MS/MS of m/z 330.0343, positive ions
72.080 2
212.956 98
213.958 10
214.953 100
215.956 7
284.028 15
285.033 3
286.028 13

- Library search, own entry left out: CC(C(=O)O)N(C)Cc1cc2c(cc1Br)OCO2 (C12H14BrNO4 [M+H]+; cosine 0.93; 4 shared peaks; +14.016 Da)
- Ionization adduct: [M+H]+
- Formula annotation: C13H16BrNO4
- Ion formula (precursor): C13H17BrNO4+
- Which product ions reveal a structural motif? 72.080 = valine immonium
- What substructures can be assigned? carboxylic acid, amide, methoxy, benzene ring, aryl bromide
- What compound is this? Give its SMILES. COc1ccc(Br)c(C(=O)NC(C(=O)O)C(C)C)c1
- Instrument: Bruker timsTOF Pro 2
- Energy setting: 20 eV
- CCS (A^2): 162.4
